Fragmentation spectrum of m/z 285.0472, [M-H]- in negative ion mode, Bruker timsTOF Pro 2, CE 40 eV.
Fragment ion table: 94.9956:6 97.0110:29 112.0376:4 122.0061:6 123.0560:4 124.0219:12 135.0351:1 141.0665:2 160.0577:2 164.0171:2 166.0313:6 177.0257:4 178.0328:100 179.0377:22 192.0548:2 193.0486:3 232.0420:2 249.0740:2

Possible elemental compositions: C12H15ClN2O2S (+0.7 ppm), C7H12F2N4O4S (-0.9 ppm), C10H20ClO3PS (-5.1 ppm), C10H11F5N2S (-6.4 ppm); 49 CHNOPSFCl formulas within 10 ppm. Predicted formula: C12H15ClN2O2S. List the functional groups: amide, lactam, thiophene, aryl chloride. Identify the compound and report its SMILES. O=C1CCC(C(=O)NCCc2ccc(Cl)s2)CN1.
